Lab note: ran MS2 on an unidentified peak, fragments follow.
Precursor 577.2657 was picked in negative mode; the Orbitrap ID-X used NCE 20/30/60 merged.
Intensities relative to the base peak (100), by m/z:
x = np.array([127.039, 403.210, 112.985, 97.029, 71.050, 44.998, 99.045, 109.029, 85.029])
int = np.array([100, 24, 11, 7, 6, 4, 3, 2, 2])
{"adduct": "[M+HCOO]-", "formula": "C29H40O9", "groups": "lactone, aldehyde, alcohol, steroid-type tetracycle", "smiles": "O=CC12CC3OC4(O)C(O)CC(C)OC4OC3CC1CCC1C2CCC2(C)C(C3=CC(=O)OC3)CCC12O"}
